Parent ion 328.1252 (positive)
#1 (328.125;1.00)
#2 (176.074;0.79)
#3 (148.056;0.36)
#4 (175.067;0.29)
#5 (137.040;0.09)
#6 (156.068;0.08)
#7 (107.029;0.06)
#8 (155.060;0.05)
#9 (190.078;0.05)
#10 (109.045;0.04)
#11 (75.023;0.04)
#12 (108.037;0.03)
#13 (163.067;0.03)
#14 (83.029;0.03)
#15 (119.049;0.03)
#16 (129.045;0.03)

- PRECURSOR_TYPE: [M+H]+
- Neutral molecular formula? C18H15F2N3O
- Assign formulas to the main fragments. 176.074 C10H9FN2+, 175.067 C10H8FN2+, 148.056 C9H7FN+
- Structure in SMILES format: Cc1ccc(F)cc1C(=O)NCc1ccc(-n2ccnc2)c(F)c1
- Instrument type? Orbitrap ID-X, MSn scans merged into one pseudo-MS2
- Energy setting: stepped or merged NCE 20/40/60
